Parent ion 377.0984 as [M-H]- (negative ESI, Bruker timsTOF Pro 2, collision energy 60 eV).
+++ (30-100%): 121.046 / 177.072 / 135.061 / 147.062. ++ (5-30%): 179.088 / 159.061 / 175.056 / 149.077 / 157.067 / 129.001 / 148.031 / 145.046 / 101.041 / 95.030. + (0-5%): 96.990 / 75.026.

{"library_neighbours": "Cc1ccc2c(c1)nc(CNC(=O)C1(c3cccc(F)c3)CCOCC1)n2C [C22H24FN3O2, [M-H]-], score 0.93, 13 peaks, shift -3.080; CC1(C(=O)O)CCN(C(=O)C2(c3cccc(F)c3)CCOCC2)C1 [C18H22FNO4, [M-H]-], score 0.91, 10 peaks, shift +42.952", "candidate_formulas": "C10H19Cl2F3N8 (-1.3 ppm), C18H19FN2O4S (+1.9 ppm), C11H23ClN2O10 (+4.1 ppm); 152 CHNOPSFCl formulas within 10 ppm", "formula": "C18H19FN2O4S", "fragments": "177.072 C11H10FO-, 135.061 C9H8F-, 121.046 C8H6F-", "smiles": "CCOC(=O)c1csc(NC(=O)C2(c3cccc(F)c3)CCOCC2)n1"}
